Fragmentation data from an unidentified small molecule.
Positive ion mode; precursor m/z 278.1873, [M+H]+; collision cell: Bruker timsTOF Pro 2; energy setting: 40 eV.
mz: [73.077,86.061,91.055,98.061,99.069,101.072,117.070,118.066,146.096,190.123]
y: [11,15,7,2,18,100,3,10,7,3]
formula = C15H23N3O2
groups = amide; tertiary amine; benzene ring; morpholine
name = 2-[methyl({[(2S,3S)-4-methyl-3-phenylmorpholin-2-yl]methyl})amino]acetamide
smiles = CN(CC(N)=O)CC1OCCN(C)C1c1ccccc1
